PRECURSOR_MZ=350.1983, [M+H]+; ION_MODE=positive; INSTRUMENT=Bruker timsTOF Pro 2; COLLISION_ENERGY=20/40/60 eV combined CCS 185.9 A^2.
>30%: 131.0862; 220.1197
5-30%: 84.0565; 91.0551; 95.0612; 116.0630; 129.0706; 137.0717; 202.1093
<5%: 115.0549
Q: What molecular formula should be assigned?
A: C20H23N5O
Q: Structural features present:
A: amide, benzene ring, pyrazole
Q: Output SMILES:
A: Cn1nccc1CCC(=O)Nc1ccnn1C1CCCc2ccccc21
